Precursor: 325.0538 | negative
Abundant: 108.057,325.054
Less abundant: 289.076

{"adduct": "[M-H]-", "candidate_formulas": "C10H18N2O6S2 (+1.4 ppm), C13H15ClN4O2S (+2.0 ppm), C9H5F3N10O (+3.3 ppm), C10H19Cl2F3N2S (+3.9 ppm), C10H12F6O5 (+6.7 ppm); 97 CHNOPSFCl formulas within 10 ppm", "formula": "C13H15ClN4O2S", "smiles": "O=S(=O)(NCCn1cnnc1C1CC1)c1ccccc1Cl", "instrument": "Bruker timsTOF Pro 2", "collision_energy": "20 eV", "ccs": "172.3"}
